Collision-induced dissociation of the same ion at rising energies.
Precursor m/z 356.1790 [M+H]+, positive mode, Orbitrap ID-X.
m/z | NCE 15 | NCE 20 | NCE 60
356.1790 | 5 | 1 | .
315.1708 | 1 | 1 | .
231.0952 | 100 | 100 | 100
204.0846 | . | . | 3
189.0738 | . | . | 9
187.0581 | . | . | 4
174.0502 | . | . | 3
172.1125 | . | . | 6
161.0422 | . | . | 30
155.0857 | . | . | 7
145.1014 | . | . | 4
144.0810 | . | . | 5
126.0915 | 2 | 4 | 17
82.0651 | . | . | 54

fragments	231.0952 C13H15N2S+; 126.0915 C7H12NO+; 82.0651 C5H8N+
formula	C20H25N3OS
smiles	Cc1sc(NC(=O)CCC2CCNC2)nc1-c1ccc2c(c1)CCC2
name	N-[4-(2,3-dihydro-1H-inden-5-yl)-5-methyl-1,3-thiazol-2-yl]-3-(pyrrolidin-3-yl)propanamide
